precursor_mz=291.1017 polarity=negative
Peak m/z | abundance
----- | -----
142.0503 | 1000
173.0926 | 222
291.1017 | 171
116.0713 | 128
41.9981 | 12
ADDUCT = [M-H]-
FORMULA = C11H20N2O5S
SMILES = N(C(=O)N(C)C1CCS(=O)(=O)C1)C(C(=O)O)C(C)C
NAME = (2R)-2-{[(1,1-dioxo-1lambda6-thiolan-3-yl)(methyl)carbamoyl]amino}-3-methylbutanoic acid
INSTRUMENT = Orbitrap ID-X
COLLISION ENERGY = 15% (normalized)
